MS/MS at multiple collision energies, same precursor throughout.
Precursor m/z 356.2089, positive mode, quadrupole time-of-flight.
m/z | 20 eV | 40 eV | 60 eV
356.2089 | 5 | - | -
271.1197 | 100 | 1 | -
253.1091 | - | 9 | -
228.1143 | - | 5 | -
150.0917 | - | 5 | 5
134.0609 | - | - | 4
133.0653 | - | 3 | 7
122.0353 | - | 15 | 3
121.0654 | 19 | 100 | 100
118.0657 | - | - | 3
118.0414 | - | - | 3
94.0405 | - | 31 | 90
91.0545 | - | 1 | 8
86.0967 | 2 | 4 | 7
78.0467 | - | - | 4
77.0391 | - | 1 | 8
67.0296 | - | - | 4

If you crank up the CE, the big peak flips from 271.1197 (C14H15N4O2+) to 121.0654 (C8H9O+).
What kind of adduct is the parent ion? [M+H]+
Which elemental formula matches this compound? C19H25N5O2
Enter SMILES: COc1ccc(C(CNC(=O)c2nccnc2N)N2CCCCC2)cc1
Title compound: 3-amino-N-[2-(4-methoxyphenyl)-2-(piperidin-1-yl)ethyl]pyrazine-2-carboxamide
